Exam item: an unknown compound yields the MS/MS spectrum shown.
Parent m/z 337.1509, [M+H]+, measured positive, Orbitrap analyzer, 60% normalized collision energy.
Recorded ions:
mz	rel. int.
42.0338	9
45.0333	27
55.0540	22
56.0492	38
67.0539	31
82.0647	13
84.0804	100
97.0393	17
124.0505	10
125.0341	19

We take [M+H]+, so the intact neutral weighs 337.1509 - 1.0073 = 336.1436 Da.
5 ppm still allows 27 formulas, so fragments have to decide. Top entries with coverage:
C15H20N4O5 +0.8 ppm, 100%
C13H22F2N4O2S +1.4 ppm, 100%
C12H21FN4O6 -2.6 ppm, 100%
C10H21ClN8O3 +3.3 ppm, 100%
C13H25N2O6P -4.2 ppm, 97%
Coverage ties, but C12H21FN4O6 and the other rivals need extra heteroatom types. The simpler C15H20N4O5 is right (+0.8 ppm; RDBE 8).
Key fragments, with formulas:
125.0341 C5H5N2O2+, loss of C10H16N2O3
97.0393 C4H5N2O+, loss of C11H16N2O4
84.0804 C5H10N+, loss of C10H11N3O5; tetrahydropyridinium (piperidine type)
67.0539 C5H7+, loss of C10H14N4O5
56.0492 C3H6N+, loss of C12H15N3O5
55.0540 C4H7+, loss of C11H14N4O5
45.0333 C2H5O+, loss of C13H16N4O4
Here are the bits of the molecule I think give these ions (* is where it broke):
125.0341 *c1cnc(C(=O)O)cn1
84.0804 *C1CCN(*)CC1
Result: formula C15H20N4O5, SMILES COCCC(=O)N1CCC(NC(=O)c2cnc(C(=O)O)cn2)CC1
